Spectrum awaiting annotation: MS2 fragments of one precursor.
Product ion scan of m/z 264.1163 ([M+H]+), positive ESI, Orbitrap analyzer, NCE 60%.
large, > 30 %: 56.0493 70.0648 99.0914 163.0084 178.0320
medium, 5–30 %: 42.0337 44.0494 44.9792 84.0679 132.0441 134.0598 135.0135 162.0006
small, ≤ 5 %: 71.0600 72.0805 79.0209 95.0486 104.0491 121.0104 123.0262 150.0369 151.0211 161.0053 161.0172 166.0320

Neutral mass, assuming [M+H]+: 264.1163 - 1.0073 = 263.1090 Da.
6 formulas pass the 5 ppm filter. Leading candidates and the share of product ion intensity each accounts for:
C12H19ClFNO2 +0.7 ppm, 29%
C13H17N3OS -0.8 ppm, 100%
C7H16F3N3O4 -1.0 ppm, 41%
C10H15F2N3O3 +3.3 ppm, 52%
C8H17F4N3S +4.2 ppm, 53%
Flag: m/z 163.0084 has no C8H17F4N3S-derived formula; C13H17N3OS gives C8H5NOS+.
Selected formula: C13H17N3OS (error -0.8 ppm, RDBE 7).
Candidate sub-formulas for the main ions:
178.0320 C9H8NOS+, loss of C4H10N2
163.0084 C8H5NOS+, loss of C5H13N2
99.0914 C5H11N2+, loss of C8H7NOS
70.0648 C4H8N+, loss of C9H10N2OS
56.0493 C3H6N+, loss of C10H12N2OS
Substructures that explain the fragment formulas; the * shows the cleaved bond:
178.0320 *Cc1nc2ccc(OC)cc2s1
163.0084 *c1nc2ccc(OC)cc2s1
99.0914 *CN1CCNCC1
70.0648 *CCNCC*
We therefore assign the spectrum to COc1ccc2nc(CN3CCNCC3)sc2c1, a compound of formula C13H17N3OS.
Isomers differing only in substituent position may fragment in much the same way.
